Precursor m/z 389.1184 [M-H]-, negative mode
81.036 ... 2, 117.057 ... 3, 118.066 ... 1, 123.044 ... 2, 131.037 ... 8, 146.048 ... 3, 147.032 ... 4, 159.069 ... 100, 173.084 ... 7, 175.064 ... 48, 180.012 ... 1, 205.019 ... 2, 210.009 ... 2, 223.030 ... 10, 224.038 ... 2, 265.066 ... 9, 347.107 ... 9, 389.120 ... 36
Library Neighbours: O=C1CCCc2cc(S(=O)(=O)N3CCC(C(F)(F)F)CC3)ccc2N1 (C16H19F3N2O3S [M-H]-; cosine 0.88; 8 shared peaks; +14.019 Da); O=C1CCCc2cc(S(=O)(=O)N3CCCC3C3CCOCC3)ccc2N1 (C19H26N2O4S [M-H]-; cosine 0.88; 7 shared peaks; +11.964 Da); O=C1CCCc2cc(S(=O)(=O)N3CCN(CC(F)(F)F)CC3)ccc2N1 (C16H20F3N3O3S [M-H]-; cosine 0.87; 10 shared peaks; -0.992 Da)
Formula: C19H22N2O5S
Smiles: Cc1ccc(C2COCCN2S(=O)(=O)c2ccc3c(c2)CCCC(=O)N3)o1
Instrument: Bruker timsTOF Pro 2
Collision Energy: 40 eV
Ccs: 191.3
